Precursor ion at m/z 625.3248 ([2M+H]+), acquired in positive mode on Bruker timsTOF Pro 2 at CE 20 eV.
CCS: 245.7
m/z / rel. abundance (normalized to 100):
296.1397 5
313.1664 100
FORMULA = C17H20N4O2
SMILES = c1(C)ccc(C(N)=O)cc1NC(=O)c1cnn2c1CC(C)CC2
